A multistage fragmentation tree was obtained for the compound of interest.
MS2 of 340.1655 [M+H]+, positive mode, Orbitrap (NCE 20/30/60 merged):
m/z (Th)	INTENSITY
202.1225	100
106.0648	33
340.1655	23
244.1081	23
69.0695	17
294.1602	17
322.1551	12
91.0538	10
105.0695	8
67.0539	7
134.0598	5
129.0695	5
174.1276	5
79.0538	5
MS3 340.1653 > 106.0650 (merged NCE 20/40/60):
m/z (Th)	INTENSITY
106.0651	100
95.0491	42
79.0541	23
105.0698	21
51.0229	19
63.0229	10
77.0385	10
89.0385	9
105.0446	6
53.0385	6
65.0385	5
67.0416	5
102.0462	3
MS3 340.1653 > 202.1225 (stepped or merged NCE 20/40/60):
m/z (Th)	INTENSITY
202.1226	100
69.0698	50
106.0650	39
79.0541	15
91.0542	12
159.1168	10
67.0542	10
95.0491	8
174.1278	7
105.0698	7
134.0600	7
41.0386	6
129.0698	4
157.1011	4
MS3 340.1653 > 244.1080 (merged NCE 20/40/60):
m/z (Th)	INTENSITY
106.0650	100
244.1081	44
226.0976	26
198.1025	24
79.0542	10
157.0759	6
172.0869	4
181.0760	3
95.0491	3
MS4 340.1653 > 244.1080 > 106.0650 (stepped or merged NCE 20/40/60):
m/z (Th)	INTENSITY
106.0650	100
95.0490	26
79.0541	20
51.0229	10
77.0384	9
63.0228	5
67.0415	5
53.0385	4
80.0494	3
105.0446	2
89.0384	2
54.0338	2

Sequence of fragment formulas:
C19H22N3O3+ -(C12H14N2O3)-> C7H8N+
C19H22N3O3+ -(C6H6N2O2)-> C13H16NO+
C19H22N3O3+ -(C6H8O)-> C13H14N3O2+ -(C6H6N2O2)-> C7H8N+
{"formula": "C19H21N3O3", "smiles": "c1(C(=O)O)cccc(NCc2cccc(NC(=O)C3CCCC3)c2)n1"}
